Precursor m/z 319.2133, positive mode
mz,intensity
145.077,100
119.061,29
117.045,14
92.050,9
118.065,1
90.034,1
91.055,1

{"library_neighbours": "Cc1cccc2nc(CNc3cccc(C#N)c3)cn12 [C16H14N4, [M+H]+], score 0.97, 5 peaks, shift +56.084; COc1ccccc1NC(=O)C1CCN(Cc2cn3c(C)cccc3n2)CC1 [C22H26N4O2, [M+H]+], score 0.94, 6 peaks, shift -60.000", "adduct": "[M+H]+", "formula": "C17H26N4O2", "fragments": "145.077 C9H9N2+; 119.061 C7H7N2+; 117.045 C7H5N2+", "rdbe": "7", "smiles": "COC(CNC(=O)NCc1cn2c(C)cccc2n1)C(C)(C)C", "instrument": "Bruker timsTOF Pro 2", "collision_energy": "60 eV", "ccs": "182.6"}
